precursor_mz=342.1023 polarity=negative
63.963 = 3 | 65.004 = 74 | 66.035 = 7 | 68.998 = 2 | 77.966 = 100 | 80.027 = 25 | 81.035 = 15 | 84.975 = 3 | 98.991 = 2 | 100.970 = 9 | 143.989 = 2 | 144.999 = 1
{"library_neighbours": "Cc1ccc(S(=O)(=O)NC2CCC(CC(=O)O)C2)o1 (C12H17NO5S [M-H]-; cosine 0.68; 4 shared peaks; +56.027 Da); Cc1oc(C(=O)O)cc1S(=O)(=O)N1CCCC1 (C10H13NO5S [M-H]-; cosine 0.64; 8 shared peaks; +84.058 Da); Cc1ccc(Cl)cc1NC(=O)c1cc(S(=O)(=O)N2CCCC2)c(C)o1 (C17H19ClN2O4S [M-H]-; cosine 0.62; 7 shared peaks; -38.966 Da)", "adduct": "[M-H]-", "neutral_mass": "343.1090", "formula": "C15H21NO6S", "fragments": "80.027 C5H4O-; 77.966 NO2S-; 65.004 C4HO-", "smiles": "COCC1(C2CCC2)CN(S(=O)(=O)c2cc(C(=O)O)oc2C)C1", "instrument": "Bruker timsTOF Pro 2", "collision_energy": "60 eV", "ccs": "181.5"}
